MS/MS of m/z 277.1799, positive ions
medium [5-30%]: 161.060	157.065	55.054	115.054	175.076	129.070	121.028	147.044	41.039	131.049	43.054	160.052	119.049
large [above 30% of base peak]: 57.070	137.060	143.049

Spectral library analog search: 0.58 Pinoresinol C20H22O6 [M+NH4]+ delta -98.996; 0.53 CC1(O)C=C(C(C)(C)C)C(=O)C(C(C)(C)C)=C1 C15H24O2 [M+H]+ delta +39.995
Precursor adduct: [M+H]+
Anyone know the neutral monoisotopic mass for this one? 276.1725
Formula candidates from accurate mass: C17H24O3 (+0.3 ppm), C15H26F2S (+1.1 ppm), C10H24N6OS (-2.2 ppm), C11H25N4O2P (+4.0 ppm); 6 CHNOPSFCl formulas within 5 ppm
Elemental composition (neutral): C17H24O3
Assign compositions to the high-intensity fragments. 161.060 C10H9O2+, 157.065 C11H9O+, 143.049 C10H7O+, 137.060 C8H9O2+, 57.070 C4H9+
Is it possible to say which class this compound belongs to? Cinnamic acids and derivatives / Hydroxycinnamic acids and derivatives
Structure, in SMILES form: c1cc(C=CC(=O)CCCCCCC)cc(OC)c1O
Instrument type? Orbitrap ID-X
Which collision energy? NCE 45%
